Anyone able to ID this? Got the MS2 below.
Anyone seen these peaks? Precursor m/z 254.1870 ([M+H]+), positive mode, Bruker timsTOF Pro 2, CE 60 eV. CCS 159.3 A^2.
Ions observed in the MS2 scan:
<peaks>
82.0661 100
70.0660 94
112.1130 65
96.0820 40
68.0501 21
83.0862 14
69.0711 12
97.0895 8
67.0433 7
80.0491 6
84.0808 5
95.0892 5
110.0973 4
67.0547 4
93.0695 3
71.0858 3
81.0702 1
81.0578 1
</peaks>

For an [M+H]+ ion, the uncharged species has mass 254.1870 - 1.0073 = 253.1797 Da.
At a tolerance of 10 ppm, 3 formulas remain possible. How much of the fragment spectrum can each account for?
C10H24FN3O3 -1.8 ppm, 1%
C13H23N3O2 +2.8 ppm, 99%
C8H24ClN7 +6.1 ppm, 1%
best_formula=C13H23N3O2 ppm_error=+2.8 rdbe=4
With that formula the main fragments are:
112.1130 C7H14N+, loss of C6H10N2O2
96.0820 C6H10N+, loss of C7H14N2O2
83.0862 C6H11+, loss of C7H13N3O2
82.0661 C5H8N+, loss of C8H16N2O2
70.0660 C4H8N+, loss of C9H16N2O2; pyrrolinium (proline/pyrrolidine immonium)
69.0711 C5H9+, loss of C8H15N3O2
68.0501 C4H6N+, loss of C9H18N2O2
Structural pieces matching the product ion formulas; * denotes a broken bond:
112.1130 *C1C(C)CCNC1C
Our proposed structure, N1(CCNC2C(C)CCNC2C)C(=O)CCC1=O, matches the formula C13H23N3O2.
